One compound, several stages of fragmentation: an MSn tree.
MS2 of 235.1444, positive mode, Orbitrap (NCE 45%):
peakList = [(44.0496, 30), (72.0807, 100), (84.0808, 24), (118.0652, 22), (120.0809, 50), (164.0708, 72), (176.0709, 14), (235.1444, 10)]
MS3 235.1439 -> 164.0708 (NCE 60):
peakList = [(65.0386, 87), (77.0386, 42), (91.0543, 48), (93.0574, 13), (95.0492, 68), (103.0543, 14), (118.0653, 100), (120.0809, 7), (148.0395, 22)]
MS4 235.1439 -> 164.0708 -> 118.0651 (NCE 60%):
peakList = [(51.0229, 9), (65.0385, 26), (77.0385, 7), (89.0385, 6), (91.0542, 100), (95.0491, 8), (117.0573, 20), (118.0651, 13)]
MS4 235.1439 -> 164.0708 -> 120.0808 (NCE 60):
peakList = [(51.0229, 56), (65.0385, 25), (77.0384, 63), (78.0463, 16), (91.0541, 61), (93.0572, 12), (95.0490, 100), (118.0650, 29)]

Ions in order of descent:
C13H19N2O2+ -(C4H9N)-> C9H10NO2+ -(CH2O2)-> C8H8N+
C13H19N2O2+ -(C4H9N)-> C9H10NO2+ -(CO2)-> C8H10N+
Adduct: [M+H]+
Formula: C13H18N2O2
Smiles: N1(c2ccc(C(=O)O)cc2)CCN(CC)CC1
Name: 4-(4-ETHYLPIPERAZIN-1-YL)BENZOIC ACID
